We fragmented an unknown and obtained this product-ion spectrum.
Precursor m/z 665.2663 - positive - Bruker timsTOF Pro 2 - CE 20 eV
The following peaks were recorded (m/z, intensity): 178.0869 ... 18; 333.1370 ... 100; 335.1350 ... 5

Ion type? [2M+H]+. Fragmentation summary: 333.1370 C18H22ClN2O2+; 178.0869 C10H12NO2+. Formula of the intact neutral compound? C18H21ClN2O2. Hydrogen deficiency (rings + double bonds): 9. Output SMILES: c1(Cl)cc(CNCc2ccc(OC)c(NC(C)=O)c2)ccc1C.
